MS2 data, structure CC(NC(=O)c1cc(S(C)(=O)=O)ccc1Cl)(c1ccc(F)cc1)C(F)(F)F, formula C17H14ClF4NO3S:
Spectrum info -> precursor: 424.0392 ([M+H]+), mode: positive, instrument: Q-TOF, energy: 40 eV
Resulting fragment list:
191.048 100 C9H7F4+
127.036 88
233.999 53 C8H9ClNO3S+
216.972 51 C8H6ClO3S+
171.042 22 C9H6F3+
151.035 6 C9H5F2+
141.051 5
156.022 5
190.993 4 C7H8ClO2S+
145.027 3
138.011 2 C7H5ClN+
138.995 2 C7H4ClO+
